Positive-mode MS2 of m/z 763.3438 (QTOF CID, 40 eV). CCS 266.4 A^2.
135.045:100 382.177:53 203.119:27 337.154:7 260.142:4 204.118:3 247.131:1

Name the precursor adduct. [2M+H]+
Monoisotopic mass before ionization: 381.1689
MolecularFormula: C21H23N3O4
What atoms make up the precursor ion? C42H47N6O8+
Major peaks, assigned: 382.177 C21H24N3O4+; 337.154 C20H21N2O3+; 203.119 C12H15N2O+; 135.045 C8H7O2+
Structure, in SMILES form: CC(Nc1ccc(N2CCCC2=O)cc1)C(=O)NCc1ccc2c(c1)OCO2
